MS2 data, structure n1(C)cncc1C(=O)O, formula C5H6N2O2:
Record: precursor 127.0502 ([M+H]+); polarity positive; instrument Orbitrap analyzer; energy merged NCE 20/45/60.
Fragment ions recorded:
mass intensity Ion
42.0337 15
54.0336 3
56.0492 7
81.0444 4 C4H5N2+
83.0600 27 C4H7N2+
95.0237 4 C4H3N2O+
113.0342 2 C4H5N2O2+
127.0499 100 C5H7N2O2+
